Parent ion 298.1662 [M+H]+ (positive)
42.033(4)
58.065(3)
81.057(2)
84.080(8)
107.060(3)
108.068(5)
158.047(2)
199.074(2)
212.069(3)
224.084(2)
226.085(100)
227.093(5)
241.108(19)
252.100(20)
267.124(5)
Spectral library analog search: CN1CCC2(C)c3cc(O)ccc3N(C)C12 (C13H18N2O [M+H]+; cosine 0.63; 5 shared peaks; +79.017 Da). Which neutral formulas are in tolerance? C16H19N5O (-0.1 ppm), C8H21ClFN9 (-1.1 ppm), C13H28FNOS2 (-2.4 ppm), C15H23NO5 (+4.4 ppm); 9 CHNOPSFCl formulas within 5 ppm. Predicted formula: C16H19N5O. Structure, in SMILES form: c1ccc2c(c1)Oc1nnc(N3CCN(C)CC3)cc1N2C. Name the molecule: Pipofezine. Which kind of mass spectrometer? Orbitrap ID-X. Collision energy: 60% (normalized).
